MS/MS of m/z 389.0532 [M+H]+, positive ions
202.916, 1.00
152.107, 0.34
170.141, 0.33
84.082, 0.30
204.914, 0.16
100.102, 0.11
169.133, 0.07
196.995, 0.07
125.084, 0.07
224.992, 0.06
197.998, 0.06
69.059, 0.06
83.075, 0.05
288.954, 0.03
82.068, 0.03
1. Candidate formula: C15H21BrN2O3S
2. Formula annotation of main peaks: 202.916 C6H4BrOS+, 170.141 C9H18N2O+, 169.133 C9H17N2O+, 152.107 C9H14NO+, 84.082 C5H10N+
3. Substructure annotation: amide; sulfone; primary amine; benzene ring; piperidine; aryl bromide
4. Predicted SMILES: c1cc(S(=O)(=O)C(C)(C)C(=O)N2CCCC(N)C2)ccc1Br
5. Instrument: Bruker timsTOF Pro 2
6. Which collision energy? 40 eV
7. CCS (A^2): 179.6
